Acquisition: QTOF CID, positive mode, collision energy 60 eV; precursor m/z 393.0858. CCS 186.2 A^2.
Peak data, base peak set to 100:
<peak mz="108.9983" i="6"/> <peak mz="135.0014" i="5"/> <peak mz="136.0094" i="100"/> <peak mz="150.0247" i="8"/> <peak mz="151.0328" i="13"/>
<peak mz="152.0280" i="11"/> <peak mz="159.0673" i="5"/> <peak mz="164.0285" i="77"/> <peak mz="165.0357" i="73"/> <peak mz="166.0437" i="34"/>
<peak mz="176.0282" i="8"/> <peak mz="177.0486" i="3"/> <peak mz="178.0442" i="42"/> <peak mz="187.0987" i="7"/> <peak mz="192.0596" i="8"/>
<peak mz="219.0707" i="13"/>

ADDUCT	[M+H]+
NEUTRAL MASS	392.0777
PRECURSOR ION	C17H18FN4O2S2+
FRAGMENTS	166.0437 C7H8N3S+, 152.0280 C6H6N3S+, 136.0094 C6H4N2S+
FORMULA	C17H17FN4O2S2
RDBE	11
GROUPS	aniline nitrogen, sulfonamide, benzene ring, piperazine, thiophene, pyrimidine, aryl fluoride
SMILES	Cc1ccc(S(=O)(=O)N2CCN(c3ncnc4ccsc34)CC2)c(F)c1
